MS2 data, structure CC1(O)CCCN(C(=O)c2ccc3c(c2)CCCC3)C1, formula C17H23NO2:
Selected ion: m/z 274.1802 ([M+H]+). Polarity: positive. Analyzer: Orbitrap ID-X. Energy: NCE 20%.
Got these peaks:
Big peaks [above 30% of base peak] | 159.0805 [C11H11O+] / 256.1700 [C17H22NO+]
Mid-size peaks [5-30%] | 274.1807 [C17H24NO2+] / 98.0963 [C6H12N+]
Small peaks [below 5%] | 124.1120
